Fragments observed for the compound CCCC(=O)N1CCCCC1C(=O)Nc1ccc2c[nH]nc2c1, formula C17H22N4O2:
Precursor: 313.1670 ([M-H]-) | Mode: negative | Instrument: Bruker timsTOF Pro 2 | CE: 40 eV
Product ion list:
above 30% of base peak | 132.056 [C7H6N3-] 243.125 [C13H15N4O-]
5-30% | 104.050 [C7H6N-] 215.118 [C13H15N2O-]
below 5% | 91.029 241.105
